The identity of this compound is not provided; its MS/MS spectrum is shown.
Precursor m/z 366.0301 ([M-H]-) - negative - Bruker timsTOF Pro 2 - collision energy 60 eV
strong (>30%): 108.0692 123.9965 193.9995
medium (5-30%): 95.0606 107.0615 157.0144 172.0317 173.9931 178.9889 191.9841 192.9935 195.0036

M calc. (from [M-H]-): 366.0301 + 1.0073 = 367.0374 Da
149 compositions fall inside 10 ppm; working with C13H13ClF3N3O2S (+1.3 ppm; RDBE 7).
Observed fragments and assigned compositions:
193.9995 C7H4ClF3N-, loss of C6H8N2O2S
191.9841 C7H2ClF3N-, loss of C6H10N2O2S
173.9931 C7H3ClF2N-, loss of C6H9FN2O2S
108.0692 C6H8N2-, loss of C7H4ClF3NO2S
107.0615 C6H7N2-, loss of C7H5ClF3NO2S
95.0606 C5H7N2-, loss of C8H5ClF3NO2S
Fragment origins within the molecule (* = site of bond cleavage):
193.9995 *Nc1ccc(Cl)cc1C(F)(F)F
191.9841 *Nc1ccc(Cl)cc1C(F)(F)F
108.0692 *c1c(C)nn(C)c1C
107.0615 *c1c(C)nn(C)c1C
Compound: Cc1nn(C)c(C)c1S(=O)(=O)Nc1ccc(Cl)cc1C(F)(F)F; Formula: C13H13ClF3N3O2S
